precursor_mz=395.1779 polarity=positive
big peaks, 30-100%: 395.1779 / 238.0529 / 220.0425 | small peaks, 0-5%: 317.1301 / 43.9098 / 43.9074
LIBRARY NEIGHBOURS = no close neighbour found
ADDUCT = [M+H]+
CANDIDATE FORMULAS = C15H30N4O4S2 (-0.6 ppm), C14H26N4O9 (+1.6 ppm), C23H26N2O2S (-2.2 ppm), C21H25F3N2S (+4.0 ppm); 54 CHNOPSFCl formulas within 5 ppm
FORMULA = C23H26N2O2S
PRECURSOR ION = C23H27N2O2S+
FRAGMENTS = 220.0425 C11H10NO2S+
NAME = 3-(4-BENZYLPIPERIDINE-1-CARBONYL)-5-ETHYL-2-METHYL-4H,5H-THIENO[3,2-C]PYRIDIN-4-ONE
SMILES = CCn1ccc2sc(C)c(C(=O)N3CCC(Cc4ccccc4)CC3)c2c1=O
INSTRUMENT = Orbitrap ID-X
COLLISION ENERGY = NCE 20%
